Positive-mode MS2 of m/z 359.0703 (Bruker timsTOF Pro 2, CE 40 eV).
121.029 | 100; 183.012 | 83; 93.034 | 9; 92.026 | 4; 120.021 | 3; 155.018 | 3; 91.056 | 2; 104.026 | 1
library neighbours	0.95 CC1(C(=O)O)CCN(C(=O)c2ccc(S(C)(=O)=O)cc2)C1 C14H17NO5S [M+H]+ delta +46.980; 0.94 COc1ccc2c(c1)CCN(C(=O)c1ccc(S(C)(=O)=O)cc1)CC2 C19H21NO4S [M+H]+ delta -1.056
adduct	[M+H]+
neutral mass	358.0623
formula	C17H14N2O5S
fragments	121.029 C7H5O2+; 120.021 C7H4O2+; 93.034 C6H5O+; 92.026 C6H4O+
rdbe	12
smiles	CS(=O)(=O)c1ccc(-c2nc(-c3ccc4c(c3)OCCO4)no2)cc1
